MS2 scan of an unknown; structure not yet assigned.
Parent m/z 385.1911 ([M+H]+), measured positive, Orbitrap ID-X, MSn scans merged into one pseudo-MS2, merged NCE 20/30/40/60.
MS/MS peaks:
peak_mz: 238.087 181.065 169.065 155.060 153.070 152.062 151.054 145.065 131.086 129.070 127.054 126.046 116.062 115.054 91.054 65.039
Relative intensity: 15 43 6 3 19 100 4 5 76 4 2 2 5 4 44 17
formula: C25H24N2O2
smiles: O=C(CNC(=O)c1ccc(-c2ccccc2)cc1)NC1CCCc2ccccc21
